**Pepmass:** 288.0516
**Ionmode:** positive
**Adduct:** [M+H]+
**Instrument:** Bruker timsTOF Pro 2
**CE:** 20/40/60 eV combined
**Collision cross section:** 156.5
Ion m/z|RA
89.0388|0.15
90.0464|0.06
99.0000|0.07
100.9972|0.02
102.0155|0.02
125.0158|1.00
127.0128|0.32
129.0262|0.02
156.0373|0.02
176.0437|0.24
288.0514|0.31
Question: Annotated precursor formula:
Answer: C12H10ClF3N3+
Question: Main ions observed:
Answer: 176.0437 C6H5F3N3+; 125.0158 C7H6Cl+; 89.0388 C7H5+
Question: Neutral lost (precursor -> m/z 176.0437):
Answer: C6H5Cl
Question: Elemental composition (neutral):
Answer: C12H9ClF3N3
Question: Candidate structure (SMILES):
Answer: FC(F)(F)c1ccnc(NCc2ccccc2Cl)n1
